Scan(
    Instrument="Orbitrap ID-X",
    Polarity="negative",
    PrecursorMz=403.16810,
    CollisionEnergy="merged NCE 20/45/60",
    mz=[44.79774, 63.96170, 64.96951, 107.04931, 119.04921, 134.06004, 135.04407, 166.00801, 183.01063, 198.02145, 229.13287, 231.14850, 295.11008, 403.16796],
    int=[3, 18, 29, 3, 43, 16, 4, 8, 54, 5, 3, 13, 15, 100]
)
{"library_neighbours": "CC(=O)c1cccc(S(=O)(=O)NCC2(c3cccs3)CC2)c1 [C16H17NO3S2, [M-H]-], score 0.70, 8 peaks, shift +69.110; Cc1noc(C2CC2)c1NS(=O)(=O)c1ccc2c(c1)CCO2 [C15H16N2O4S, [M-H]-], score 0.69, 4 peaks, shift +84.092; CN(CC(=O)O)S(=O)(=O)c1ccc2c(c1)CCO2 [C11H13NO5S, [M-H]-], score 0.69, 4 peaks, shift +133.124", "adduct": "[M-H]-", "neutral_mass": "404.1770", "formula": "C21H28N2O4S", "precursor_ion": "C21H27N2O4S-", "fragments": "198.02145 C8H8NO3S-; 183.01063 C8H7O3S-; 166.00801 C8H6O2S-; 134.06004 C8H8NO-; 119.04921 C8H7O-; 64.96951 HO2S-; 63.96170 O2S-", "smiles": "CC(=O)c1cccc(S(=O)(=O)NCC2CCN(Cc3cc(C)oc3C)CC2)c1"}
